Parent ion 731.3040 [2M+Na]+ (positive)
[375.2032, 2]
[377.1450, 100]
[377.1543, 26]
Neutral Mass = 354.1580
Formula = C20H22N2O4
Instrument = Bruker timsTOF Pro 2
Collision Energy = 40 eV
Ccs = 267.5
